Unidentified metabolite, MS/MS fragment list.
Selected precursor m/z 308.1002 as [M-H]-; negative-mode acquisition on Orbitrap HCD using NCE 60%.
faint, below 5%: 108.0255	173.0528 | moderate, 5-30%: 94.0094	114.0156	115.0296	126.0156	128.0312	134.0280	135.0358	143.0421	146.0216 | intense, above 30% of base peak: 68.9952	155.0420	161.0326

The [M-H]- assignment implies a neutral mass of 308.1002 + 1.0073 = 309.1075 Da.
Entry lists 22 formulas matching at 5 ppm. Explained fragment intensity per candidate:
C8H11F4N9 +0.4 ppm, 98%
C18H13F2N3 -0.9 ppm, 49%
C10H17F2N5O2S +1.2 ppm, 56%
C8H19F3N3O4P +3.1 ppm, 30%
C15H14F3N3O -4.6 ppm, 99%
C15H14F3N3O is favoured by the fragmentation data (-4.6 ppm; RDBE 9).
Peak-by-peak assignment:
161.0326 C6H4F3N2-, loss of C9H9NO
155.0420 C7H5F2N2-, loss of C8H8FNO
146.0216 C6H3F3N-, loss of C9H10N2O
135.0358 C7H4FN2-, loss of C8H9F2NO
68.9952 CF3-, loss of C14H13N3O
Substructures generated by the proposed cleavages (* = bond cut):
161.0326 *Nc1ccc(C(F)(F)F)cn1
146.0216 *c1ccc(C(F)(F)F)cn1
68.9952 *C(F)(F)F
Our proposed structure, O=C(CNc1ccc(C(F)(F)F)cn1)NCc1ccccc1, matches the formula C15H14F3N3O.
